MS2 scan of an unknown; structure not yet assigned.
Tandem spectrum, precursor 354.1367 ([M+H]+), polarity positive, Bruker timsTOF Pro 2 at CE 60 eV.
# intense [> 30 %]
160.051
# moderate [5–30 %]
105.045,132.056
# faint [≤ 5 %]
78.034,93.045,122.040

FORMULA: C18H16FN5O2
GROUPS: amide; lactam; benzene ring; pyrazole; pyrimidine; aryl fluoride
SMILES: Cc1ccn2ncc(C(=O)NC3CCN(c4ccccc4F)C3=O)c2n1
